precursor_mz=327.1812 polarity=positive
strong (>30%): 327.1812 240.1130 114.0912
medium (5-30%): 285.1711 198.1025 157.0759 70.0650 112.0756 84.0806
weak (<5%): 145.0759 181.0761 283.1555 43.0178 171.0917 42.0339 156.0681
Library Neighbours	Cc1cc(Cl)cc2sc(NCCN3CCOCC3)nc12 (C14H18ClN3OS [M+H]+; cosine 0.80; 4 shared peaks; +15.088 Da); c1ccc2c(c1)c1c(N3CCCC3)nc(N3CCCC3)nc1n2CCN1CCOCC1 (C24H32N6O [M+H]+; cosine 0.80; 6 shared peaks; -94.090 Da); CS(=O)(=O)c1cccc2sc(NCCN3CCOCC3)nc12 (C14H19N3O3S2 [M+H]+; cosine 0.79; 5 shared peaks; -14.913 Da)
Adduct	[M+H]+
Neutral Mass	326.1743
Candidate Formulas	C18H30OS2 (+0.4 ppm), C10H26N6O4S (+0.9 ppm), C18H22N4O2 (-1.1 ppm), C10H24ClFN8O (-2.0 ppm); 17 CHNOPSFCl formulas within 5 ppm
Formula	C18H22N4O2
Precursor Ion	C18H23N4O2+
Neutral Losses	C4H9NO (morpholine) to 240.1130
Smiles	CC(=O)c1c(C)nn2c3ccccc3n(CCN3CCOCC3)c12
Instrument	Orbitrap ID-X
Collision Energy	merged NCE 20/30/60
